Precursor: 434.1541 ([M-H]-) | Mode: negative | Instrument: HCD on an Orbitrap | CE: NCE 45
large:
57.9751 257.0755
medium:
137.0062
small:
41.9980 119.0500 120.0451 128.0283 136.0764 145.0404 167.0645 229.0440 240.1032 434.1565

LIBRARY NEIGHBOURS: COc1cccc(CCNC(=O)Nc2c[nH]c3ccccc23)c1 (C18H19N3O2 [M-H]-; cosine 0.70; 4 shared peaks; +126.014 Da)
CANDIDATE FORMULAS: C24H25N3O3S (-0.7 ppm), C19H28F3N3OS2 (-2.8 ppm), C17H36ClFNO2PS2 (+3.7 ppm), C22H24F3N3OS (+5.0 ppm), C17H29ClF3NO6 (-5.0 ppm); 94 CHNOPSFCl formulas within 5 ppm
FORMULA: C24H25N3O3S
FRAGMENTS: 257.0755 C14H13N2OS-; 229.0440 C12H9N2OS-; 136.0764 C8H10NO-
GROUPS: amide, methoxy, benzene ring, thiazole
SMILES: c1ccccc1C(=O)Nc1nc2c(s1)CCCC2C(=O)NCCc1ccccc1OC
